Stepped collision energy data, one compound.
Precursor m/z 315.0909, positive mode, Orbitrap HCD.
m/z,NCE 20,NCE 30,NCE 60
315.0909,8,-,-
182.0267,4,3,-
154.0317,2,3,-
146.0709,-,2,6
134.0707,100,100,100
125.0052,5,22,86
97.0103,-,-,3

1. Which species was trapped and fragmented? [M+H]+
2. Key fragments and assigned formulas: 134.0707 C7H8N3+, 125.0052 C6H5OS+
3. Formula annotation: C15H14N4O2S
4. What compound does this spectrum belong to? N-(1H-1,3-BENZODIAZOL-2-YL)-2-[(3-METHYLTHIOPHEN-2-YL)FORMAMIDO]ACETAMIDE
5. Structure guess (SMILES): [nH]1c(NC(=O)CNC(=O)c2sccc2C)nc2ccccc12
